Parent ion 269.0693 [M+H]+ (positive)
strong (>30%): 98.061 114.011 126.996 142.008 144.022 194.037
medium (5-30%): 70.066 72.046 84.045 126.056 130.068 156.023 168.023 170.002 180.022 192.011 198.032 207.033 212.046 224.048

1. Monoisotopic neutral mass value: 268.0615
2. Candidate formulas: C12H13ClN2O3 (+2.1 ppm), C9H14ClFN2O4 (-2.2 ppm), C10H17FO3S2 (+6.4 ppm); 32 CHNOPSFCl formulas within 10 ppm
3. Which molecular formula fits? C12H13ClN2O3
4. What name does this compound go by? N-(5-chloro-2-hydroxyphenyl)-6-oxopiperidine-3-carboxamide
5. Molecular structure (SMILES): O=C1CCC(C(=O)Nc2cc(Cl)ccc2O)CN1
6. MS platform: Bruker timsTOF Pro 2
7. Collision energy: 40 eV
